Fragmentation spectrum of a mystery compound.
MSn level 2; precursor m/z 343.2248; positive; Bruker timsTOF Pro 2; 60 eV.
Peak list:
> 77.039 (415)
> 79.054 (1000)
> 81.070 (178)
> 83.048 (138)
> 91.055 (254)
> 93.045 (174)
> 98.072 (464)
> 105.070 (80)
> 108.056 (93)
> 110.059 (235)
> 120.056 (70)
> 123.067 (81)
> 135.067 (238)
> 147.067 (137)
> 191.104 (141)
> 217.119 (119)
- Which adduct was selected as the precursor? [M+H]+
- what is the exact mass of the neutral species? 342.2168
- Best-matching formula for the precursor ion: C18H27N6O+
- MS2 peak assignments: 98.072 C4H8N3+, 79.054 C6H7+, 77.039 C6H5+
- Which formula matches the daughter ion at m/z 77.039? C6H5+
- Which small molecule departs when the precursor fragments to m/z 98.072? C14H19N3O
- What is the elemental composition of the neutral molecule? C18H26N6O
- How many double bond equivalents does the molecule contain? 9
- Functional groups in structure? aniline nitrogen; pyrazole; pyrimidine
- Elucidated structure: CCOC1CC(Nc2cc(-n3nc(C)cc3N)ncn2)C12CCCC2
- What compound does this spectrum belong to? 6-(5-amino-3-methyl-1H-pyrazol-1-yl)-N-{3-ethoxyspiro[3.4]octan-1-yl}pyrimidin-4-amine
